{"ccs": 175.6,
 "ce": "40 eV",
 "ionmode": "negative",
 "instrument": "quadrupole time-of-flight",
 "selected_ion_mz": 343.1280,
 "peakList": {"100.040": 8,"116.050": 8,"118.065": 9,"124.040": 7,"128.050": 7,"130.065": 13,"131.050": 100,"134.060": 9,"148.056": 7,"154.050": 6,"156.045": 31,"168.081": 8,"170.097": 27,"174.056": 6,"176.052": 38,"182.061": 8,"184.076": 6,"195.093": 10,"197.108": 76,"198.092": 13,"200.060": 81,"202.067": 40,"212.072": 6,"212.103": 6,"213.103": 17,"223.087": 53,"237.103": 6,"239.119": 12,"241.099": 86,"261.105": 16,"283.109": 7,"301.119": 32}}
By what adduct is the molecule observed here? [M-H]-. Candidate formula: C16H19F3N2O3. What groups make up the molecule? amide; alcohol; benzene ring; pyrrolidine; trifluoromethyl. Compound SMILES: CC(=O)N1CC(O)CC1C(=O)NC(c1cccc(C)c1)C(F)(F)F.
